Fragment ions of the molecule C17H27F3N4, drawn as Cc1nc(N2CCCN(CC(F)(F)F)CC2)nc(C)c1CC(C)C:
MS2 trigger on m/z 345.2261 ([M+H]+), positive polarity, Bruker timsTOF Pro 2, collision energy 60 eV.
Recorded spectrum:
masses = [92.0312,94.0656,107.0629,112.0373,121.0765,122.0840,135.0921,136.0887,138.0528,140.0687,149.0952,162.1030,165.1307,175.1114,176.1186,177.1259,192.1500,206.1658,220.1815];
heights = [0.19,0.05,0.05,0.28,0.07,0.15,0.03,0.23,0.05,0.12,1.00,0.61,0.05,0.03,0.20,0.19,0.74,0.11,0.10];
annotation = ["C3H4F2N+","C6H8N+","","C3H5F3N+","C7H9N2+","C7H10N2+","","C7H10N3+","C5H7F3N+","C5H9F3N+","C8H11N3+","C9H12N3+","","C10H13N3+","C10H14N3+","C10H15N3+","C11H18N3+","C12H20N3+","C13H22N3+"]
